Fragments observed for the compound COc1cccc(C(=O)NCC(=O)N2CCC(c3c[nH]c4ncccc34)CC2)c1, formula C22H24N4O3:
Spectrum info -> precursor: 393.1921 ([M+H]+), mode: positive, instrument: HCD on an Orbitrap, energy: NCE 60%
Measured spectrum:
55.0540  10 / 56.0493  20 / 84.0805  59 / 95.0488  10 / 119.0601  25 / 125.0594  27 / 135.0438  100 / 202.1338  8
